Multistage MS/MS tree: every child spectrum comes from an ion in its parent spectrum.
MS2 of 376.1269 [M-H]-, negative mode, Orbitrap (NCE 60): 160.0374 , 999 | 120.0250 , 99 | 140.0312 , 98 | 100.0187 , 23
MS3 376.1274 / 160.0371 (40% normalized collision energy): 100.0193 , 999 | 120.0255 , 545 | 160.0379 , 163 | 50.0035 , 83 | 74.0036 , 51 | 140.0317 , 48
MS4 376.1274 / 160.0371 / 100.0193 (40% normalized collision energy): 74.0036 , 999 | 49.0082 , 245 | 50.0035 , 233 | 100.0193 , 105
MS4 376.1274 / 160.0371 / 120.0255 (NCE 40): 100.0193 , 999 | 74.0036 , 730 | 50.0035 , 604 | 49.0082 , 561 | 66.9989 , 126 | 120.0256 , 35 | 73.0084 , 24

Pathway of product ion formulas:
C19H17F3N3O2-, minus C12H12N2O2 gives C7H5F3N-, minus F3H3 gives C7H2N-
C19H17F3N3O2-, minus C12H12N2O2 gives C7H5F3N-, minus F2H2 gives C7H3FN-
Question: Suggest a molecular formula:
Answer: C19H18F3N3O2
Question: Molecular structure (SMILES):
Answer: c1ccccc1N1CC(CNC(=O)Nc2ccccc2C(F)(F)F)CC1=O
